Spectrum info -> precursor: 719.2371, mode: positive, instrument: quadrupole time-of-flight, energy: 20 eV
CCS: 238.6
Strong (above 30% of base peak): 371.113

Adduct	[2M+Na]+
Formula	C16H17FN4O4
